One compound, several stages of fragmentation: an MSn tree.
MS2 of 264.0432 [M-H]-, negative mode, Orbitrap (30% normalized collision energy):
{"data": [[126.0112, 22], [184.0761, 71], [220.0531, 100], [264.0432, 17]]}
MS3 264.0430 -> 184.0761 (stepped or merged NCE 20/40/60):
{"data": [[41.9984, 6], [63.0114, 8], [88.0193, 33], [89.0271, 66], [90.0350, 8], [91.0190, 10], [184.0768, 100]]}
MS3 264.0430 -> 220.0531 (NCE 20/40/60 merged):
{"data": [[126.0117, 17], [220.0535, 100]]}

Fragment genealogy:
C13H11ClNO3- -(CHClO2)-> C12H10NO-
C13H11ClNO3- -(CO2)-> C12H11ClNO-
Question: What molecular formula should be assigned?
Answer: C13H12ClNO3
Question: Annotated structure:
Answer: O=C(O)c1cc(Cl)cc(NC(=O)C2CC=CC2)c1
